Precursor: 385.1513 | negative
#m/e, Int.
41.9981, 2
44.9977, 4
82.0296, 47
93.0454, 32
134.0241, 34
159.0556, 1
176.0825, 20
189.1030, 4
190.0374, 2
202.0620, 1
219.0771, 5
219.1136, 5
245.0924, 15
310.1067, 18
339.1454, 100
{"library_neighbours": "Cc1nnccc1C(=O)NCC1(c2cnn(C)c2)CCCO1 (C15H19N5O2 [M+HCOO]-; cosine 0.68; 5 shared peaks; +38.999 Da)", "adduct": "[M+HCOO]-", "candidate_formulas": "C18H20N4O3 (-1.3 ppm), C18H23ClF2N2 (+3.9 ppm), C11H25FN6OS2 (+4.6 ppm); 26 CHNOPSFCl formulas within 5 ppm", "formula": "C18H20N4O3", "smiles": "CCOc1ccc(NC(=O)N2CCN(c3cccnc3)C(=O)C2)cc1", "instrument": "Orbitrap ID-X, MSn scans merged into one pseudo-MS2", "collision_energy": "stepped or merged NCE 15/20/40/60"}
